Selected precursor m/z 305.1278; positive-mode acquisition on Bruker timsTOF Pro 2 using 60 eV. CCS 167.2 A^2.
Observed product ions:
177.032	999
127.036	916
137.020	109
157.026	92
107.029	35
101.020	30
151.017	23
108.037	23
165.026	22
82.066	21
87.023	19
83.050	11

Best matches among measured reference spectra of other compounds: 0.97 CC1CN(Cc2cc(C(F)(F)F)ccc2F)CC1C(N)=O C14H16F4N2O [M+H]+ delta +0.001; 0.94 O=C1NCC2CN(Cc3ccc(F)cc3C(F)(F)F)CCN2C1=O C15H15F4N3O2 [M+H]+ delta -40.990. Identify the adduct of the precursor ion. [M+H]+. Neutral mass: 304.1199. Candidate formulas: C9H22F2N4OS2 (+0.7 ppm), C11H17F5N2O2 (-1.6 ppm), C14H16F4N2O (+2.1 ppm), C13H22Cl2N4 (-5.4 ppm), C7H13F5N8 (+7.2 ppm); 43 CHNOPSFCl formulas within 10 ppm. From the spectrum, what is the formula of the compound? C14H16F4N2O. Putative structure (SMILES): c1cc(F)c(C(F)(F)F)cc1CN1CC(C)C(C(N)=O)C1. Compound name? (3S,4S)-1-{[4-fluoro-3-(trifluoromethyl)phenyl]methyl}-4-methylpyrrolidine-3-carboxamide.
